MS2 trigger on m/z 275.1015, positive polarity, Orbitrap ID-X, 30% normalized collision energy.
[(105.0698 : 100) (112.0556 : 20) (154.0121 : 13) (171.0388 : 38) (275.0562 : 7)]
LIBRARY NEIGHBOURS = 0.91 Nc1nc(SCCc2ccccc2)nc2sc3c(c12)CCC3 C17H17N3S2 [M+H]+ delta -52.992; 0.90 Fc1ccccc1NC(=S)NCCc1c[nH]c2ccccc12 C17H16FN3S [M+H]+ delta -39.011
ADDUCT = [M+H]+
FORMULA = C15H15FN2S
FRAGMENTS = 171.0388 C7H8FN2S+, 112.0556 C6H7FN+, 105.0698 C8H9+
SMILES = CC(NC(=S)Nc1ccc(F)cc1)c1ccccc1
